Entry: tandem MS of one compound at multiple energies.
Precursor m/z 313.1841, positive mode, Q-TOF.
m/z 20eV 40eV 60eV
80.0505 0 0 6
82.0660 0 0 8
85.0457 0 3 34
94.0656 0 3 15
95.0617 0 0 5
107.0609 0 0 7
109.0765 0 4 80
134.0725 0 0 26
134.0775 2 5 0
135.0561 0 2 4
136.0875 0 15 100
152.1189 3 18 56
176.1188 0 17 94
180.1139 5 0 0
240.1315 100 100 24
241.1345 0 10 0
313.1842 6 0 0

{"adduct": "[M+H]+", "formula": "C15H22F2N4O", "smiles": "C(C1CC(F)(F)C1)N1CCc2c(cnn2C)C1C(=O)N(C)C"}
